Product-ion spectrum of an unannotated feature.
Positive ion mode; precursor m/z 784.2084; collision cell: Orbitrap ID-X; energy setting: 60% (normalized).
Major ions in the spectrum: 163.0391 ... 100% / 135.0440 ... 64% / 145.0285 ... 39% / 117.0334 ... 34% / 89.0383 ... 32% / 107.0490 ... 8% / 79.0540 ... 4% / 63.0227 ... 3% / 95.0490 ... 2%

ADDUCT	[M+NH4]+
FORMULA	C37H34O18
SMILES	CC(C)C(=O)OC(C(=O)O)C(OC(=O)C=Cc1ccc(O)c(O)c1)C(OC(=O)C=Cc1ccc(O)c(O)c1)C(OC(=O)C=Cc1ccc(O)c(O)c1)C(=O)O
